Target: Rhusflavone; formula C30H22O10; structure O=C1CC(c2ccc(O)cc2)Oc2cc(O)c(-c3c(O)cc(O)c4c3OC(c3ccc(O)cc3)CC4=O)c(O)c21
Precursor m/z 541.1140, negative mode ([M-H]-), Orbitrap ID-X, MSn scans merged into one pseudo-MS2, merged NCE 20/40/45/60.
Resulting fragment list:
- Major [30-100%]: 119.0502,123.0088,163.0037,165.0192,190.9982,231.0290
- Moderate [5-30%]: 63.0239,75.0240,79.0189,93.0346,95.0139,117.0346,135.0088,137.0244,187.0397,311.0544
